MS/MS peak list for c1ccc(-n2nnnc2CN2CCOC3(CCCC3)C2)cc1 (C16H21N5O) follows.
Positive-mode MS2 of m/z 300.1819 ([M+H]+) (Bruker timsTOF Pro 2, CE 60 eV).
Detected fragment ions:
74.060   4; 77.039   10; 79.055   25; 81.071   71; 86.061   13; 95.086   3; 124.113   25; 131.061   2; 154.124   100
